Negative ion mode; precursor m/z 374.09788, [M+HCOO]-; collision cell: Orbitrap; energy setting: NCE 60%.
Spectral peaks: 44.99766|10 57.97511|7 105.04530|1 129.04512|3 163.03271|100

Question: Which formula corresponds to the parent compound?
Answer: C17H16FN3OS
Question: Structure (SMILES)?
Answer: C(#N)c1c(C)cc(C)nc1SCCC(=O)Nc1ccc(F)cc1
